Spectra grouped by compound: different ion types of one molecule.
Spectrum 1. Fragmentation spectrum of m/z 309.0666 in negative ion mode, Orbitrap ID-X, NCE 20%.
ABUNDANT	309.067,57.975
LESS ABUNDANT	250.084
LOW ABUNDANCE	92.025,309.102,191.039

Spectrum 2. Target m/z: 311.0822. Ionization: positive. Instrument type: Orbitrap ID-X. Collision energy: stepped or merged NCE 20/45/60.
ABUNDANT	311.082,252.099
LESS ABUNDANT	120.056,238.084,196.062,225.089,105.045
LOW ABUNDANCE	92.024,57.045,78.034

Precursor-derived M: 310.0739 from 309.0666 as [M-H]-, 310.0749 from 311.0822 as [M+H]+.
formula: C13H10N8S
fragments: from the [M-H]- precursor, 92.025 C4H2N3-
smiles: n1(C)c(Sc2ncc(C#N)c(N)n2)nnc1-c1ccncc1
